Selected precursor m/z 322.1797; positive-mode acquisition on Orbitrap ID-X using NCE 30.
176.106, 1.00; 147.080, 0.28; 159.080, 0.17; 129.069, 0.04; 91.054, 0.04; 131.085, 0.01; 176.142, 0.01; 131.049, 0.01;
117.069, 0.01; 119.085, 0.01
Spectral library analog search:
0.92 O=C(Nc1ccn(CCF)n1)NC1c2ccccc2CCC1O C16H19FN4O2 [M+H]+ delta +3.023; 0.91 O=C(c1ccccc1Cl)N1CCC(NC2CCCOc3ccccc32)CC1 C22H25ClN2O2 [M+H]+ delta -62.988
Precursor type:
[M+H]+
Formula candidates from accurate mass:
C13H24F5NO2 (-0.9 ppm), C21H23NO2 (-1.4 ppm), C12H25FN5O2P (-1.8 ppm), C16H23F4NO (+2.6 ppm), C16H26F3NS (-4.3 ppm); 15 CHNOPSFCl formulas within 5 ppm
State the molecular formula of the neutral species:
C21H23NO2
Can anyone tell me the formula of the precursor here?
C21H24NO2+
Assigned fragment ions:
176.106 C11H14NO+, 159.080 C11H11O+, 147.080 C10H11O+, 129.069 C10H9+, 91.054 C7H7+
Substructure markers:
91.054 = benzyl/tropylium
Structure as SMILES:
c1ccccc1CCCC(=O)NCCCc1cc2ccccc2o1
